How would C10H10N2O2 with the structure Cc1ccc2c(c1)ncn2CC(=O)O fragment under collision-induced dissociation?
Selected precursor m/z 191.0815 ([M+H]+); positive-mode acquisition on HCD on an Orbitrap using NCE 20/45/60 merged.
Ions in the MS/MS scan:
| m/z | intensidad [%] | asignación |
| ----- | ----- | ----- |
| 91.0539 | 6 |  |
| 106.0648 | 2 |  |
| 118.0648 | 11 |  |
| 131.0601 | 17 | C8H7N2+ |
| 132.0679 | 11 | C8H8N2+ |
| 133.0757 | 4 | C8H9N2+ |
| 145.0758 | 69 | C9H9N2+ |
| 146.0836 | 11 | C9H10N2+ |
| 147.0914 | 4 | C9H11N2+ |
| 173.0710 | 2 | C10H9N2O+ |
| 191.0815 | 100 | C10H11N2O2+ |
